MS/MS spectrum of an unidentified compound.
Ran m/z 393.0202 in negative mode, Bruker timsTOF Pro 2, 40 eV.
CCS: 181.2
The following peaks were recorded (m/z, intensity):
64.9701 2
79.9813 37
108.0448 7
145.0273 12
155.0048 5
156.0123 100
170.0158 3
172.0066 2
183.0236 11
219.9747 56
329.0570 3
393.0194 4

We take [M-H]-, so the intact neutral weighs 393.0202 + 1.0073 = 394.0275 Da.
For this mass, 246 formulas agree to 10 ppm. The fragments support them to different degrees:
C12H7F5N6O2S +0.9 ppm, 100%
C16H11FN2O7S +1.0 ppm, 100%
C13H16Cl2N4O4S +1.4 ppm, 100%
C14H13F3N2O4S2 +1.5 ppm, 100%
Both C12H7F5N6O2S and C14H13F3N2O4S2 rationalize the MS/MS pattern to the same extent, and the correct formula is C14H13F3N2O4S2 (+1.5 ppm, RDBE 8).
Sub-formulas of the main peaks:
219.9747 C6H6NO4S2-, loss of C8H6F3N
156.0123 C6H6NO2S-, loss of C8H6F3NO2S
79.9813 H2NO2S-, loss of C14H10F3NO2S
Our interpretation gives N1-{[4-(trifluoromethyl)phenyl]methyl}benzene-1,3-disulfonamide (C14H13F3N2O4S2): c1cc(C(F)(F)F)ccc1CNS(=O)(=O)c1cccc(S(N)(=O)=O)c1
